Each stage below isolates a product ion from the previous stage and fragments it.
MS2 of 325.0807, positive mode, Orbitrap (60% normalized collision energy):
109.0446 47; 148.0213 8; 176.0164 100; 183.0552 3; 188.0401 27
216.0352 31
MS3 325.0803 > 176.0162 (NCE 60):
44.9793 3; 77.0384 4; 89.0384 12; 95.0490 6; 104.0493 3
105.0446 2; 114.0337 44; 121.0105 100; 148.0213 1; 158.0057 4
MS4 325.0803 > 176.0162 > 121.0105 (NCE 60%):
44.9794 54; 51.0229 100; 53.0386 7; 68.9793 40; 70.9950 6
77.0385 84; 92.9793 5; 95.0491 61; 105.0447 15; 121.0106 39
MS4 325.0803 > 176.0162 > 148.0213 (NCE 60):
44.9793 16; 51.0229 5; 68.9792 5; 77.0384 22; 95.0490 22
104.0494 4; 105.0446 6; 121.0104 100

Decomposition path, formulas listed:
C18H14FN2OS+ -(C9H8FN)-> C9H6NOS+ -(C2HNO)-> C7H5S+
C18H14FN2OS+ -(C9H8FN)-> C9H6NOS+ -(CO)-> C8H6NS+
Q: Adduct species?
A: [M+H]+
Q: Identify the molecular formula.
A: C18H13FN2OS
Q: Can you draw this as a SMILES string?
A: N#CCSc1nccc2c(OCc3ccc(F)cc3)cccc12
